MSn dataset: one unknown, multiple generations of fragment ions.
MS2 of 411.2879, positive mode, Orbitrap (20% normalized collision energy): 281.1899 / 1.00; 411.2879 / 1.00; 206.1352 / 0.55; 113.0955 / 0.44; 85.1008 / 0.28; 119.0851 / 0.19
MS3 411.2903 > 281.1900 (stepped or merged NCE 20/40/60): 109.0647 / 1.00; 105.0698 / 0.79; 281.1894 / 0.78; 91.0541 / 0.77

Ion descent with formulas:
C27H39O3+ -(C7H14O2)-> C20H25O+
How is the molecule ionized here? [M+H]+
Chemical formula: C27H38O3
What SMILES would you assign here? C#CC1(OC(=O)CCCCCC)CCC2C3CCC4=CC(=O)CCC4C3CCC21C
Assigned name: norethisteroneenanthate
